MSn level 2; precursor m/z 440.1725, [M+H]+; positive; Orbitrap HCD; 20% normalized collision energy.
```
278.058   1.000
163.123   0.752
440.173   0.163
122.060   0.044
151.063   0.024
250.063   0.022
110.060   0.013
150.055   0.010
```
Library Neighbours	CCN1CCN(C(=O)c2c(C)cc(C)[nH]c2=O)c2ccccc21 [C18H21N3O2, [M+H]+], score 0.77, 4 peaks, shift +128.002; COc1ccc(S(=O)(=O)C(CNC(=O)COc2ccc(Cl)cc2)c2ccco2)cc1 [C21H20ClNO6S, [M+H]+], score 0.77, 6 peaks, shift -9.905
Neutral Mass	439.1663
Formula	C24H26ClN3O3
Smiles	O=C(COc1ccc(Cl)cc1)NCC(c1ccco1)N1CCN(c2ccccc2)CC1
